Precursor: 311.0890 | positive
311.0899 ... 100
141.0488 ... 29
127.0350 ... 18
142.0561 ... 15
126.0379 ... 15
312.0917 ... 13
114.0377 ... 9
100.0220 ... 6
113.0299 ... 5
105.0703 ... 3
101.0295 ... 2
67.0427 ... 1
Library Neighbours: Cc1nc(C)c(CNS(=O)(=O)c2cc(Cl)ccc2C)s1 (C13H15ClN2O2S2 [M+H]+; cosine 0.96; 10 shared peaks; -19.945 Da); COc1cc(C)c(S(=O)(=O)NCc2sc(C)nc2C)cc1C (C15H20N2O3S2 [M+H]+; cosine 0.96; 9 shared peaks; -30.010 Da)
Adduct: [M+H]+
Formula: C14H18N2O2S2
Smiles: Cc1ccc(C)c(S(=O)(=O)NCc2sc(C)nc2C)c1
Name: N-[(2,4-dimethyl-1,3-thiazol-5-yl)methyl]-2,5-dimethylbenzene-1-sulfonamide
Instrument: Bruker timsTOF Pro 2
Collision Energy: stepped 20/40/60 eV
Ccs: 172.3
